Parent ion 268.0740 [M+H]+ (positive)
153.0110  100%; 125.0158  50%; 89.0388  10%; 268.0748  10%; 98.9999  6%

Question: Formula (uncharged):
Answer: C13H14ClNO3
Question: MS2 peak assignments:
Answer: 153.0110 C8H6ClO+; 125.0158 C7H6Cl+; 89.0388 C7H5+
Question: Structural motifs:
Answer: carboxylic acid; amide; benzene ring; pyrrolidine; aryl chloride
Question: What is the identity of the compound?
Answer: 1-(4-chloro-2-methylbenzoyl)pyrrolidine-3-carboxylic acid
Question: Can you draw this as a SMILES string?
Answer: c1(Cl)ccc(C(=O)N2CCC(C(=O)O)C2)c(C)c1
Question: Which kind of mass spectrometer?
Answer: Bruker timsTOF Pro 2
Question: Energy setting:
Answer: stepped 20/40/60 eV
Question: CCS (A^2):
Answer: 158.0
